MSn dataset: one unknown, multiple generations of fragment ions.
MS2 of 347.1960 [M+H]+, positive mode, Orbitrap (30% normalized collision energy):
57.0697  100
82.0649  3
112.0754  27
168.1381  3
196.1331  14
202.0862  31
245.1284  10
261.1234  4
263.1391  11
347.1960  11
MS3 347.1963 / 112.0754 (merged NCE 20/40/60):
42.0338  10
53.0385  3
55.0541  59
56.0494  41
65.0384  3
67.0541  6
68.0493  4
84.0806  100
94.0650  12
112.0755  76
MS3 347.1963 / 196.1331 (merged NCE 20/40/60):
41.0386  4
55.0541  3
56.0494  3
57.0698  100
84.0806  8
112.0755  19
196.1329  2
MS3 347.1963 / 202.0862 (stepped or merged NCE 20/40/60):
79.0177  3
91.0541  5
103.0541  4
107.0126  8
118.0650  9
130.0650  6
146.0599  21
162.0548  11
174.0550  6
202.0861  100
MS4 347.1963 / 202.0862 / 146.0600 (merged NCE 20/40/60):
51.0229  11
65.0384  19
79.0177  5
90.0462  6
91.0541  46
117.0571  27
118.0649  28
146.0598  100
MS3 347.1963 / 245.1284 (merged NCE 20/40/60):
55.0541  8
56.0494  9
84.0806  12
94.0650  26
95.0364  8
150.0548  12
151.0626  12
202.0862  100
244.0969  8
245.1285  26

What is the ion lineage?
C19H27N2O4+, minus C13H17NO3 gives C6H10NO+
C19H27N2O4+, minus C8H9NO2 gives C11H18NO2+
C19H27N2O4+, minus C7H15NO2 gives C12H12NO2+, minus C3H4O gives C9H8NO+
C19H27N2O4+, minus C5H10O2 gives C14H17N2O2+
{"formula": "C19H26N2O4", "smiles": "CC(C)(C)C(=O)N1CCC(C(=O)Nc2ccc3c(c2)OCCO3)CC1", "name": "N-(2,3-dihydro-1,4-benzodioxin-6-yl)-1-(2,2-dimethylpropanoyl)piperidine-4-carboxamide"}
